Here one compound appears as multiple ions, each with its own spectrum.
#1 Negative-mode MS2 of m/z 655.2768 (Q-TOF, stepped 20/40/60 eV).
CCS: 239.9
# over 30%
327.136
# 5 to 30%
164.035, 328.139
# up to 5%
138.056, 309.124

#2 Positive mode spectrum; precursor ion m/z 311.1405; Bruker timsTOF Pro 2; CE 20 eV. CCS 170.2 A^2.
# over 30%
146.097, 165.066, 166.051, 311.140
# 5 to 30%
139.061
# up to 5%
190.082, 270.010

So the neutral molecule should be 328.1420 from 655.2768 as [2M-H]-, 328.1438 from 311.1405 as [M+H-H2O]+.
Formula	C18H20N2O4
Fragments	from the [M+H-H2O]+ precursor, 166.051 C8H8NO3+; 165.066 C8H9N2O2+; 146.097 C10H12N+; 139.061 C7H9NO2+
Smiles	Cc1cc(O)cc(=O)n1CC(=O)NC1c2ccccc2CCC1O
